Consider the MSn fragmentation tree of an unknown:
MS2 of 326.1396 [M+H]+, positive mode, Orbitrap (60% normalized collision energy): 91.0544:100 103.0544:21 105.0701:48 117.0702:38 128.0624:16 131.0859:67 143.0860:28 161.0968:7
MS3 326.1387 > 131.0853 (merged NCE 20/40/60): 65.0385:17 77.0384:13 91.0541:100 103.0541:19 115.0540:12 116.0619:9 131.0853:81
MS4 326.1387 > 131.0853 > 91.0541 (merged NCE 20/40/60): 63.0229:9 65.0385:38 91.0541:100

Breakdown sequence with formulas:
C19H20NO4+ -(C9H9NO4)-> C10H11+ -(C3H4)-> C7H7+
{"formula": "C19H19NO4", "smiles": "O=C(Nc1ccc2c(c1)OCO2)C1(c2ccccc2)CCOCC1"}
